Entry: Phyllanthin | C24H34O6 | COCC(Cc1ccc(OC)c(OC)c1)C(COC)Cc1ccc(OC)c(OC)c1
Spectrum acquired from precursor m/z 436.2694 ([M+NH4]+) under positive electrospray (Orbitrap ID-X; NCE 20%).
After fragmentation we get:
{"MZ": [137.0598, 147.0806, 151.0754, 161.0962, 163.0756, 165.0912, 177.0913, 191.1068, 203.1068, 217.1227, 340.1668, 355.1903],
 "intensity": [7, 17, 100, 4, 4, 28, 21, 7, 3, 6, 15, 38],
 "label": ["C8H9O2+", "C10H11O+", "C9H11O2+", "C11H13O+", "C10H11O2+", "C10H13O2+", "C11H13O2+", "C12H15O2+", "C13H15O2+", "C14H17O2+", "C21H24O4+", "C22H27O4+"]}
